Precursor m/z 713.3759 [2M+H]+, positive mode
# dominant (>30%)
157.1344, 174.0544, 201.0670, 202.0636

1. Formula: C19H24N4O3
2. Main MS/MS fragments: 201.0670 C11H9N2O2+, 174.0544 C10H8NO2+, 157.1344 C8H17N2O+
3. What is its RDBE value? 10
4. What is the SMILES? Cn1cc(Oc2ccccc2C(=O)N2CCN(C3CCOC3)CC2)cn1
5. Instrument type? Bruker timsTOF Pro 2
6. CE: 60 eV
7. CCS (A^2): 263.2
